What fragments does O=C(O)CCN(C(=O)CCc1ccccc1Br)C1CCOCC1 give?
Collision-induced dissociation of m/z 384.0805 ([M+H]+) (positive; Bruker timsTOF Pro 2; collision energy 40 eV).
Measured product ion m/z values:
m/z	相対強度 [%]	帰属
182.981	100	C8H8Br+
174.113	45	C8H16NO3+
114.092	39	C6H12NO+
104.062	30	C8H8+
102.055	20	C4H8NO2+
168.966	15	C7H6Br+
90.056	6	C3H8NO2+
70.066	6	C4H8N+
